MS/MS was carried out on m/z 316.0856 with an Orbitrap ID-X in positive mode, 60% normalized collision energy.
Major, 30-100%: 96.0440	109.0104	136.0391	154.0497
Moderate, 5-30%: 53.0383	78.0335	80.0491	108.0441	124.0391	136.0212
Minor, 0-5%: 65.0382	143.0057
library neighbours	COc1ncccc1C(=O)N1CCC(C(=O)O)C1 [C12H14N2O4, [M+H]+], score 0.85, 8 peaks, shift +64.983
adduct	[M+H]+
neutral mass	315.0790
formula	C14H13N5O2S
groups	amide; methoxy; pyridine; thiophene
smiles	COc1ncccc1C(=O)NCc1cn(-c2ccsc2)nn1
